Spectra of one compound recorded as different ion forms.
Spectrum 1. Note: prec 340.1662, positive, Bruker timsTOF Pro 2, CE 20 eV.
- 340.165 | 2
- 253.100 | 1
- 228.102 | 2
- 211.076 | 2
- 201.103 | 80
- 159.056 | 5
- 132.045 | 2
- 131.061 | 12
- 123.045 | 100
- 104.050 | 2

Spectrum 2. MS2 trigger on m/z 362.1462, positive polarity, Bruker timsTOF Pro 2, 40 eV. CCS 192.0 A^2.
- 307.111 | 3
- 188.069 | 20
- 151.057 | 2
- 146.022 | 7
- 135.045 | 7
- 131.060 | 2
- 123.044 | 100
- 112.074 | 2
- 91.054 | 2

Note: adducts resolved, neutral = 339.1589 from 340.1662 as [M+H]+, 339.1570 from 362.1462 as [M+Na]+.
{"formula": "C19H21N3O3", "fragments": "from the [M+H]+ precursor, 201.103 C12H13N2O+, 159.056 C9H7N2O+, 131.061 C8H7N2+, 123.045 C7H7O2+", "smiles": "CCCc1nc(C(NC(=O)c2cc(C)oc2C)c2ccccc2)no1"}
